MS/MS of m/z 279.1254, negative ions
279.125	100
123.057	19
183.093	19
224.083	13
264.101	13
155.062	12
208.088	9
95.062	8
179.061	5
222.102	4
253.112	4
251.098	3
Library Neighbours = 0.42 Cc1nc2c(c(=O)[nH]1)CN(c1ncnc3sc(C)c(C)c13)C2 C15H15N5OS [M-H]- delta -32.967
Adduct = [M-H]-
Formula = C16H16N4O
Smiles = C#CCNC(=O)NC(C)c1ccc(-c2cncnc2)cc1
Instrument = Bruker timsTOF Pro 2
Collision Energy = 20 eV
Ccs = 168.7
